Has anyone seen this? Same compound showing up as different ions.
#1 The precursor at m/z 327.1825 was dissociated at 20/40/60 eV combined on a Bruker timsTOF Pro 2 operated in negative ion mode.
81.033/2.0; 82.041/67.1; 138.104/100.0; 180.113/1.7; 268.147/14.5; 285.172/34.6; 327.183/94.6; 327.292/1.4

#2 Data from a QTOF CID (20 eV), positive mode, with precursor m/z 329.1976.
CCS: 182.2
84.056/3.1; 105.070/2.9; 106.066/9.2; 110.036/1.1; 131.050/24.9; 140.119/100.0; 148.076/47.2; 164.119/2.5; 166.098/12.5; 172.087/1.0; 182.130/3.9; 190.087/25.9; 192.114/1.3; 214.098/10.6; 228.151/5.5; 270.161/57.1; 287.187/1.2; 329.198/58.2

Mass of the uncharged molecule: 328.1898 from 327.1825 as [M-H]-, 328.1903 from 329.1976 as [M+H]+.
formula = C18H24N4O2
fragments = from the [M+H]+ precursor, 270.161 C16H20N3O+, 190.087 C11H12NO2+, 148.076 C9H10NO+, 140.119 C7H14N3+, 131.050 C9H7O+
smiles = CC(=O)NC(CC(=O)Nc1ccnn1CC(C)C)c1ccccc1
